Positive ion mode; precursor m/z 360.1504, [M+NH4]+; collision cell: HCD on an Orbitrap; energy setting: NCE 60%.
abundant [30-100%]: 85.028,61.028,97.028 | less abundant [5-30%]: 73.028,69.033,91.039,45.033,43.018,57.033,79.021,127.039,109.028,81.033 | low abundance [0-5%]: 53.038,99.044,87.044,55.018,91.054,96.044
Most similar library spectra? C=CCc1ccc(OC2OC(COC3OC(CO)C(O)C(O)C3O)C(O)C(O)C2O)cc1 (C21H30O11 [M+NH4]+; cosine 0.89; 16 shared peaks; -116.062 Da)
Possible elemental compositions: C12H22O11 (+1.1 ppm), C25H14N2 (+2.6 ppm), C19H16F2N2O2 (-4.1 ppm); 37 CHNOPSFCl formulas within 5 ppm
What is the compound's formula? C12H22O11
Formula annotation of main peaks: 97.028 C5H5O2+, 85.028 C4H5O2+, 73.028 C3H5O2+, 69.033 C4H5O+, 61.028 C2H5O2+
Compound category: Fatty Acyls / Fatty acyl glycosides
Substance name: Melibiose, pure
Identify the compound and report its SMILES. O(CC(O)C(O)C(O)C(O)C=O)C1OC(CO)C(O)C(O)C1O
